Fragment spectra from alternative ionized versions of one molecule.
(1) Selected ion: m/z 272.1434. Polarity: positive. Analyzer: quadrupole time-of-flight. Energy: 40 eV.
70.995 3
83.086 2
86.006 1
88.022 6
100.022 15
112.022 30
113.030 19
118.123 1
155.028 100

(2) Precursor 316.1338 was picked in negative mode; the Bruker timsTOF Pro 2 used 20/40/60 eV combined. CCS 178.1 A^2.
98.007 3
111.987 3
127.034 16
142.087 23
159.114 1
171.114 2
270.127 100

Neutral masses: 271.1361 from 272.1434 as [M+H]+, 271.1356 from 316.1338 as [M+HCOO]-.
1. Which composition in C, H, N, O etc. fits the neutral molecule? C12H21N3O2S
2. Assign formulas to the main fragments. from the [M+H]+ precursor, 155.028 C6H7N2OS+; 113.030 C5H7NS+; 112.022 C5H6NS+; 100.022 C4H6NS+
3. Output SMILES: Cc1ncc(CNC(=O)NC(CO)CC(C)C)s1
